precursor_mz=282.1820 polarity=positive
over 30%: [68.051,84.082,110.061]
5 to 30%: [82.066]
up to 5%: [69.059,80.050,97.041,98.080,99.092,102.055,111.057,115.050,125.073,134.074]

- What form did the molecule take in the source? [M+H]+
- From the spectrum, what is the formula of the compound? C14H23N3O3
- What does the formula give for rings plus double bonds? 5
- What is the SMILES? n1oc(C)c(CN2CCCC(NC(=O)OCC)C2)c1C
- Which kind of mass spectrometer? Bruker timsTOF Pro 2
- Collision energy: 60 eV
- Collision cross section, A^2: 170.8
